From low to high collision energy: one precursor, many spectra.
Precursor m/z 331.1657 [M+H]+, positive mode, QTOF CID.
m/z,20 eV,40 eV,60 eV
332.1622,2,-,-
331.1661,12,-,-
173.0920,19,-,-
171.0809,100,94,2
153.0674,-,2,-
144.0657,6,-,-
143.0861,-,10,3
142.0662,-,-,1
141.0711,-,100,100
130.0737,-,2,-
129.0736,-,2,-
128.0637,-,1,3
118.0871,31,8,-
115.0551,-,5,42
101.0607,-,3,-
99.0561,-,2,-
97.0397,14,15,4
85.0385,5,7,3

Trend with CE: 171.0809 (C12H11O+) dominant early, 141.0711 (C11H9+) dominant late.
Molecular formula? C18H22N2O4
Identified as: 1-[(1,3-dioxan-2-yl)methyl]-3-[(2-methoxynaphthalen-1-yl)methyl]urea
Structure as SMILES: COc1ccc2ccccc2c1CNC(=O)NCC1OCCCO1
